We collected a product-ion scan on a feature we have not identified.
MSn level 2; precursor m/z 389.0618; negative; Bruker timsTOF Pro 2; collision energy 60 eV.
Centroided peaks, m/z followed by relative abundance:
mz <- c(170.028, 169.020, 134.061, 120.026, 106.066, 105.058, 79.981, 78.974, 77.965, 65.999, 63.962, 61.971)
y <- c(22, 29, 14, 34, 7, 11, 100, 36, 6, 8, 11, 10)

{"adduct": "[M-H]-", "formula": "C18H15FN2O5S", "smiles": "Cc1ccc(S(N)(=O)=O)cc1C(=O)OCc1ncc(-c2ccc(F)cc2)o1"}
